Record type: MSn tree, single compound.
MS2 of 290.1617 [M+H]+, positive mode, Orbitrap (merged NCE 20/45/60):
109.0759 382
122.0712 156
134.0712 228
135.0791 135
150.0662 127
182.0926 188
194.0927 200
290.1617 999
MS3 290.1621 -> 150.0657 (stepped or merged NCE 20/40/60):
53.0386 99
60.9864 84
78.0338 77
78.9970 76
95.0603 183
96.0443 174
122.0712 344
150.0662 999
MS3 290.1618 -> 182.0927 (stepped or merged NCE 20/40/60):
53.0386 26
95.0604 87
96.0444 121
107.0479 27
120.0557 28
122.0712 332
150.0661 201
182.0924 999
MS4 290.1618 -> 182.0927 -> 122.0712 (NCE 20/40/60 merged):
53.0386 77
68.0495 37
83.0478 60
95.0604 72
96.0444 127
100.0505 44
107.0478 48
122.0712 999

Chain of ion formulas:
C14H20N5O2+ -(C7H12N2O)-> C7H8N3O+
C14H20N5O2+ -(C6H8N2)-> C8H12N3O2+ -(C2H4O2)-> C6H8N3+
1. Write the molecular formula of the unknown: C14H19N5O2
2. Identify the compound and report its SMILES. n1c(C)cc(C)n1Cc1nnc2n1CC(C(=O)OC)CC2
